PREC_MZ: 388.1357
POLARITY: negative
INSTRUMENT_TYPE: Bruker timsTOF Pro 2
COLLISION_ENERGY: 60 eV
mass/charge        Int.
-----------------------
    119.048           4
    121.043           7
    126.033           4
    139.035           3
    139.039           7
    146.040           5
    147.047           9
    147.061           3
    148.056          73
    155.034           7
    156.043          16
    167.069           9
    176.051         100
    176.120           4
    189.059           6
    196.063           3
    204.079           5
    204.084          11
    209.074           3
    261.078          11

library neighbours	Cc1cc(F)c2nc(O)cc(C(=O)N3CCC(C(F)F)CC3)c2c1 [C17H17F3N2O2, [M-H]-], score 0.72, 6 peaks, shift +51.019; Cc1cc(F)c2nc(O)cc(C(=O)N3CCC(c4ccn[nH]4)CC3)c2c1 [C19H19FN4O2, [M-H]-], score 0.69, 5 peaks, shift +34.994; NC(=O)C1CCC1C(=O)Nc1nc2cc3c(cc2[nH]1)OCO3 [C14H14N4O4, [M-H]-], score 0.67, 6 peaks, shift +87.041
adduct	[M-H]-
formula	C21H21F2NO4
smiles	O=C(N(C)Cc1ccc(OCC(=O)O)cc1)C1(c2c(F)cccc2F)CCC1
